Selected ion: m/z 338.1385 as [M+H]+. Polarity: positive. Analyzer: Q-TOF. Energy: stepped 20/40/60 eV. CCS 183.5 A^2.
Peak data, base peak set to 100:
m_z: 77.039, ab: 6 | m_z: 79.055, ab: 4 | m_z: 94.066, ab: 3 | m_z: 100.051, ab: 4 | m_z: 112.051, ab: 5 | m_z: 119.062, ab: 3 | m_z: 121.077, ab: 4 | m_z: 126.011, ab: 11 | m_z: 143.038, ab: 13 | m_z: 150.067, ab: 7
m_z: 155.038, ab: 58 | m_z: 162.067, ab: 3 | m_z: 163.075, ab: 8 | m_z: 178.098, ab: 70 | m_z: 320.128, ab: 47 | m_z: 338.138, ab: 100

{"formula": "C15H20ClN5O2", "smiles": "Cc1ccnc(NCC2CC(c3n[nH]c(=O)n3C)CC2O)c1Cl"}
